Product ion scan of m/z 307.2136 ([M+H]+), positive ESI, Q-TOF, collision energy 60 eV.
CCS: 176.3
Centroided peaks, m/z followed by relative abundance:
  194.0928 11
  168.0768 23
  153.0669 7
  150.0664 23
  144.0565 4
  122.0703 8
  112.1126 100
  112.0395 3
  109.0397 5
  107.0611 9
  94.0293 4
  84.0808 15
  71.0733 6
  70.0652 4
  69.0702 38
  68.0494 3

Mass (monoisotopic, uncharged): 306.2056. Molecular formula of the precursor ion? C16H27N4O2+. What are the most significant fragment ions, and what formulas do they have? 150.0664 C7H8N3O+, 112.1126 C7H14N+, 69.0702 C5H9+. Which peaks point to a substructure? 84.0808 = tetrahydropyridinium (piperidine type). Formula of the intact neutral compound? C16H26N4O2. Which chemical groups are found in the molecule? ester, tertiary amine, aniline nitrogen, piperidine, pyrimidine. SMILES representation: CCOC(=O)c1cnc(N(C)C2CCN(C)C(C)C2)nc1C.
